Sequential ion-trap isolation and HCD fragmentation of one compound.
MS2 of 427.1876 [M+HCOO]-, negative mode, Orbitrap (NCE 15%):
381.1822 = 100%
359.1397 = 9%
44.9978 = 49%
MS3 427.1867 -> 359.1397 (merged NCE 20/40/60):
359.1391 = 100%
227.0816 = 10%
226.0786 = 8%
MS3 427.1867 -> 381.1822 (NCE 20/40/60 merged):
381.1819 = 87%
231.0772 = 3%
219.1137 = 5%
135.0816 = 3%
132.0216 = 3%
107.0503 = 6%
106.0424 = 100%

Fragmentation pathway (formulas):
C23H27N2O6- -(CH2O2)-> C22H25N2O4-
1. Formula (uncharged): C22H26N2O4
2. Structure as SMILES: CCOc1ccc(CC(=O)Nc2ccc(N3CCCCC3=O)c(OC)c2)cc1
